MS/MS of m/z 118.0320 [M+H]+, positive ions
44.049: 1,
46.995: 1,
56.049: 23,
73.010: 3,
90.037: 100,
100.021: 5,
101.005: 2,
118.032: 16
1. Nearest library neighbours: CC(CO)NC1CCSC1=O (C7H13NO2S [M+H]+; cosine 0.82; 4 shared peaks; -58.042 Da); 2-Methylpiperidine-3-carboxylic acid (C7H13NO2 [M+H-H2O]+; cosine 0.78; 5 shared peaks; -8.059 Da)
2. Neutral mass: 117.0248
3. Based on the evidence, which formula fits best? C4H7NOS
4. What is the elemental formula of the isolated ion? C4H8NOS+
5. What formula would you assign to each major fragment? 100.021 C4H6NS+, 90.037 C3H8NS+, 73.010 C3H5S+, 56.049 C3H6N+
6. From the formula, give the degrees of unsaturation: 2
7. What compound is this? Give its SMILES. C1CSC(=O)C1N
8. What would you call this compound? Homocysteine thiolactone
9. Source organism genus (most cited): Homo
10. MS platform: Orbitrap ID-X
11. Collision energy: NCE 15
